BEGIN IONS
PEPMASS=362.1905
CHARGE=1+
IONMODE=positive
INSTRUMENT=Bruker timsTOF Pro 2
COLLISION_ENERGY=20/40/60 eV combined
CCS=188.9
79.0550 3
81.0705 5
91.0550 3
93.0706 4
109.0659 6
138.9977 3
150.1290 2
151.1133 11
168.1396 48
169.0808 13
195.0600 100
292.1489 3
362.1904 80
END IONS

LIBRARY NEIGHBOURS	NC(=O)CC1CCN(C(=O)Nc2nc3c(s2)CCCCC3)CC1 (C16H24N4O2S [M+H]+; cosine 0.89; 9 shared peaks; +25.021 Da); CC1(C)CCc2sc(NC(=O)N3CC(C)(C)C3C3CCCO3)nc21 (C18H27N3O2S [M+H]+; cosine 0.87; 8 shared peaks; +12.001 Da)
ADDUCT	[M+H]+
NEUTRAL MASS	361.1824
FORMULA	C19H27N3O2S
SMILES	C1CCCc2nc(NC(=O)N3CC4(CCC4)C3C3CCCO3)sc2C1
